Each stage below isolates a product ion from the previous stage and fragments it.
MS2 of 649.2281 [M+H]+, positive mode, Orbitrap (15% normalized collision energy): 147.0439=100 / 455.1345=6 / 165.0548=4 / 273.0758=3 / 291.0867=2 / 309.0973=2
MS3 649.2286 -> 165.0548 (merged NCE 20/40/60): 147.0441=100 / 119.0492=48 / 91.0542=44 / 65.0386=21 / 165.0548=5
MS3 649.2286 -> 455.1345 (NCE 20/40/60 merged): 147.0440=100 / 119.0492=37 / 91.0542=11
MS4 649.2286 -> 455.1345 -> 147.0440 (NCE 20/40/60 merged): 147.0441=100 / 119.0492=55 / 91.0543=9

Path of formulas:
C35H37O12+ -(C26H28O9)-> C9H9O3+
C35H37O12+ -(C11H14O3)-> C24H23O9+ -(C15H16O7)-> C9H7O2+
- Empirical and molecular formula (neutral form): C35H36O12
- Resolved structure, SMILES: CC1CC(OC2OC(COC(=O)C=Cc3ccc(O)cc3)C(OC(=O)C=Cc3ccc(O)cc3)C(O)C2O)Cc2cc(O)cc(O)c21
- Common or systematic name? feroxin B
